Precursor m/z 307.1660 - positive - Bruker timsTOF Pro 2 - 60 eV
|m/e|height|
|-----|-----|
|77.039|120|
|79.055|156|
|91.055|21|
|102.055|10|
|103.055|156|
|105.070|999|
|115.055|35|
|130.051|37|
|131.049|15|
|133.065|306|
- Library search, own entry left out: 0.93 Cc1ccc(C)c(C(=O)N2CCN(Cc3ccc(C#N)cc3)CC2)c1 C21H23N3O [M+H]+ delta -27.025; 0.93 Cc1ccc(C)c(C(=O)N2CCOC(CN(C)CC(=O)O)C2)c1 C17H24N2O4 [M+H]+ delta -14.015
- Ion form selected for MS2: [M+H]+
- Neutral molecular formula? C16H22N2O4
- What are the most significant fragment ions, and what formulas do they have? 133.065 C9H9O+; 105.070 C8H9+; 103.055 C8H7+
- What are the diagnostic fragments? 91.055 = benzyl/tropylium, 77.039 = phenyl
- Which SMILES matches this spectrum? CN(C)CCN(CC(=O)O)C(=O)C1CCOc2ccccc21
